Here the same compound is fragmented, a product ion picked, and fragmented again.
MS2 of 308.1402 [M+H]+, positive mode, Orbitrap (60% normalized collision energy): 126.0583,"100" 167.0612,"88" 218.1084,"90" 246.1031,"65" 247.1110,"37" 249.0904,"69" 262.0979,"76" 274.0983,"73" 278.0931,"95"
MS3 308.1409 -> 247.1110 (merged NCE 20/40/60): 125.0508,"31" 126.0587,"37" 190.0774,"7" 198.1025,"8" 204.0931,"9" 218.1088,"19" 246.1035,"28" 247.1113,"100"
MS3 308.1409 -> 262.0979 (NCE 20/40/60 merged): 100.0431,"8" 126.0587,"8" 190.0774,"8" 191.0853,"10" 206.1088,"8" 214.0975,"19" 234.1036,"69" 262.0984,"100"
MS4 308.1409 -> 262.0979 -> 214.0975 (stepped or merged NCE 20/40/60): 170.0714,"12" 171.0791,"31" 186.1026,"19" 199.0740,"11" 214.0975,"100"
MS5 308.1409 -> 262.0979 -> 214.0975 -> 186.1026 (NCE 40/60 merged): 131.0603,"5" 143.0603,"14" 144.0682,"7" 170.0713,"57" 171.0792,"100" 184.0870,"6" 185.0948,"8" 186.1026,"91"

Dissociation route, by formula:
C15H19FN3O3+ -(C2H5O2)-> C13H14FN3O+
C15H19FN3O3+ -(C2H6O)-> C13H13FN3O2+ -(CHFO)-> C12H12N3O+ -(CO)-> C11H12N3+
formula: C15H18FN3O3
name: 6-Ethyl-5-fluoro-N-(3,4,5-trimethoxyphenyl)pyrimidin-4-amine
smiles: N(c1cc(OC)c(OC)c(OC)c1)c1ncnc(CC)c1F
